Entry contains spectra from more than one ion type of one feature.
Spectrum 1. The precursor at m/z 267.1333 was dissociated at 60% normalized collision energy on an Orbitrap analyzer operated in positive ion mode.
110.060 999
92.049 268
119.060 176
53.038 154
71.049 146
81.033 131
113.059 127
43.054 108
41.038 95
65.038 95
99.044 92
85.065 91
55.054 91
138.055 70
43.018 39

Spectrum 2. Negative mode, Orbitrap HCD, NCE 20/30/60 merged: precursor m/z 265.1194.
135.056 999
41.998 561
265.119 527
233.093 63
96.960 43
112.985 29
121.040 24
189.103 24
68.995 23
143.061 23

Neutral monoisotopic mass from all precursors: 266.1260 from 267.1333 as [M+H]+, 266.1267 from 265.1194 as [M-H]-.
formula: C13H18N2O4
fragments: from the [M+H]+ precursor, 119.060 C7H7N2+; 110.060 C6H8NO+; 92.049 C6H6N+; 71.049 C4H7O+; 53.038 C4H5+
smiles: COCC(C)(CC(=O)O)NC(=O)c1cccc(C)n1
